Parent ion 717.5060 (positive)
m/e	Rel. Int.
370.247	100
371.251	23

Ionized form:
[2M+Na]+
Calculate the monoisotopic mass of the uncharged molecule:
347.2573
Based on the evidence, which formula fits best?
C20H33N3O2
Functional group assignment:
methoxy, tertiary amine, urea, benzene ring, pyrrolidine
Inferred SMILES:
COc1ccccc1C(NC(=O)N1CCC(CN(C)C)C1)C(C)(C)C
Instrument:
Bruker timsTOF Pro 2
CE:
stepped 20/40/60 eV
CCS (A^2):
277.9
